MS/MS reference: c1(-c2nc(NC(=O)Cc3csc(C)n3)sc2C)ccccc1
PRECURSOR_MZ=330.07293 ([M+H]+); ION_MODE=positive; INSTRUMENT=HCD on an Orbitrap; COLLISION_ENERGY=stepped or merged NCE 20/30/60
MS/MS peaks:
70.99465:10 105.06953:2 112.02125:25[C5H6NS+] 115.05401:2 130.03186:5 132.08043:2 134.01822:3 140.01638:25[C6H6NOS+] 149.04164:12 191.06372:100[C10H11N2S+] 217.04320:4[C11H9N2OS+] 330.07324:45[C16H16N3OS2+]
